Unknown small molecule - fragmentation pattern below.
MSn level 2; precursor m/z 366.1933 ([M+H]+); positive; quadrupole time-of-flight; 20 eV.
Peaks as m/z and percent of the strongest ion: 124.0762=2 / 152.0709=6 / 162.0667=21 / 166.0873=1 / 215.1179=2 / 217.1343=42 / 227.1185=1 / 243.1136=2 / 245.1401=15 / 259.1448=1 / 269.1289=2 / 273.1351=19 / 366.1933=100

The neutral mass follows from [M+H]+ as 366.1933 - 1.0073 = 365.1860 Da.
The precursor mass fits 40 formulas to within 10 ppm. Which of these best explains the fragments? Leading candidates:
C14H29Cl2N7 -0.3 ppm, 100%
C17H24FN5O3 -0.8 ppm, 98%
C20H23N5O2 +2.3 ppm, 100%
C15H24ClN9 +4.7 ppm, 100%
C13H28FN7S2 +7.8 ppm, 99%
Fragment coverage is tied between C20H23N5O2 and C14H29Cl2N7; the assignment is C20H23N5O2 (+2.3 ppm, RDBE 12).
Which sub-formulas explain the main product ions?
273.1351 C14H17N4O2+, loss of C6H7N
245.1401 C13H17N4O+, loss of C7H7NO
217.1343 C13H17N2O+, loss of C7H7N3O
162.0667 C8H8N3O+, loss of C12H16N2O
Which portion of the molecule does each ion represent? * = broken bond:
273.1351 *C(=O)C1CCCN(Cc2cc(-c3cnn(C)c3)no2)C1
245.1401 *C1CCCN(Cc2cc(-c3cnn(C)c3)no2)C1
217.1343 *CN1CCCC(C(=O)Nc2ccccc2)C1
162.0667 *Cc1cc(-c2cnn(C)c2)no1
Note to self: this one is Cn1cc(-c2cc(CN3CCCC(C(=O)Nc4ccccc4)C3)on2)cn1, C20H23N5O2.
